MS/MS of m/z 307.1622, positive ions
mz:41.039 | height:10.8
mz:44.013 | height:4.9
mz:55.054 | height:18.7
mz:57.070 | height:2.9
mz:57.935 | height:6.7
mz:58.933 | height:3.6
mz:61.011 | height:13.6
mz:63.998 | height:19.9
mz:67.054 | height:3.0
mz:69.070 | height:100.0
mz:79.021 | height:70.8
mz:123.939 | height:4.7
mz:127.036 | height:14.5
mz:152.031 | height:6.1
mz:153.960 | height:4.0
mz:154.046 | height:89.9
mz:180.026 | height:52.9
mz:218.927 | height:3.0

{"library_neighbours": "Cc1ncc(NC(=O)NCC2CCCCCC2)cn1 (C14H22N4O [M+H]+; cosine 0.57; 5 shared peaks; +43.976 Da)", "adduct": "[M+H]+", "formula": "C17H20F2N2O", "fragments": "180.026 C9H4F2NO+; 154.046 C8H6F2N+; 152.031 C8H4F2N+; 69.070 C5H9+; 55.054 C4H7+; 44.013 CH2NO+; 41.039 C3H5+", "smiles": "CC1(C)CCC(NC(=O)c2cc3c(F)cc(F)cc3[nH]2)CC1", "instrument": "Orbitrap ID-X", "collision_energy": "NCE 60"}
